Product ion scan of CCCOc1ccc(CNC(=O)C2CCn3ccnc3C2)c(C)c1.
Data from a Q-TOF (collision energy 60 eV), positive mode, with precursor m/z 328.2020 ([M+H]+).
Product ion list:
Strong (over 30%) | 121.0652
Medium (5 to 30%) | 77.0392; 91.0546
Weak (up to 5%) | 103.0549
Collision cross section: 187.3
